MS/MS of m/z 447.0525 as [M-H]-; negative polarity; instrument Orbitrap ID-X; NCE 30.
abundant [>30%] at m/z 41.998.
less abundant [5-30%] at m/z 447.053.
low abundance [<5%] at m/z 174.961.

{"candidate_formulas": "C23H9ClN8O (+2.2 ppm), C19H17ClN4O5S (-2.3 ppm), C10H10F6N10O2S (-3.4 ppm); 201 CHNOPSFCl formulas within 5 ppm", "formula": "C19H17ClN4O5S", "rdbe": "13", "groups": "lactam, sulfonamide, benzene ring, aryl chloride", "smiles": "CCN1C(=O)COc2ccc(-c3noc(CNS(=O)(=O)c4ccc(Cl)cc4)n3)cc21"}
